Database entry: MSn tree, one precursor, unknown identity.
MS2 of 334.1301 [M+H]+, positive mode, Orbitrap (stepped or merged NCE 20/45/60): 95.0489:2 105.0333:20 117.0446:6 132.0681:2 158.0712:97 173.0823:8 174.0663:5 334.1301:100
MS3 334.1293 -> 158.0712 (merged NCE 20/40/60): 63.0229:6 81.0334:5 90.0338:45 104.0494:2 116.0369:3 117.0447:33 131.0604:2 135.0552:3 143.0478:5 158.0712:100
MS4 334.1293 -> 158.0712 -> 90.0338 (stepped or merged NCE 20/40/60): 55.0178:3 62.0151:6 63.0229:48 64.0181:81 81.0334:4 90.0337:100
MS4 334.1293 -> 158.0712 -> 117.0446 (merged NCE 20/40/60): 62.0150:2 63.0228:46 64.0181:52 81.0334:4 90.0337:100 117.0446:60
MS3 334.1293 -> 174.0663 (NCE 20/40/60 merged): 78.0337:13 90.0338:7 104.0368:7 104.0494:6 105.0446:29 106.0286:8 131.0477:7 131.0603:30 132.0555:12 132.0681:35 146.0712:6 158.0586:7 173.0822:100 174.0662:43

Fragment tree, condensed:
C18H16N5O2+ -(C9H8N2O2)-> C9H8N3+ -(C3H4N2)-> C6H4N+
C18H16N5O2+ -(C9H8N2O2)-> C9H8N3+ -(C2H3N)-> C7H5N2+
C18H16N5O2+ -(C9H8N2O)-> C9H8N3O+
Chemical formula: C18H15N5O2. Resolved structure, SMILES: Cn1cnc2cc(-c3noc(CNC(=O)c4ccccc4)n3)ccc21. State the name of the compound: N-{[3-(1-METHYL-1H-1,3-BENZODIAZOL-5-YL)-1,2,4-OXADIAZOL-5-YL]METHYL}BENZAMIDE.
